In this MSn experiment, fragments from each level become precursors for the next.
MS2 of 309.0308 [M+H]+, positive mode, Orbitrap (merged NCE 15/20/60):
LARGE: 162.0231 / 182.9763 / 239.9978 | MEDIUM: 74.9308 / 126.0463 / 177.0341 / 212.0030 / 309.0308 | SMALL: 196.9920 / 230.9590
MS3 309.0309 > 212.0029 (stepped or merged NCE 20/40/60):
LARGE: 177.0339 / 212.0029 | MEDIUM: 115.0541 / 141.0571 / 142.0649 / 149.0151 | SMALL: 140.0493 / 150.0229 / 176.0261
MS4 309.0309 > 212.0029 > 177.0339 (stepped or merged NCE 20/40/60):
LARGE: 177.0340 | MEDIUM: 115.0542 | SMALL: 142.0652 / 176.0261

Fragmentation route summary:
C13H11Cl2N4O+ -(C3H3N3O)-> C10H8Cl2N+ -(Cl)-> C10H8ClN+
{"formula": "C13H10Cl2N4O", "name": "N-{[5-(2,5-dichlorophenyl)-2-furyl]methyl}-4H-1,2,4-triazol-4-amine", "smiles": "Clc1ccc(Cl)c(-c2ccc(CNn3cnnc3)o2)c1"}
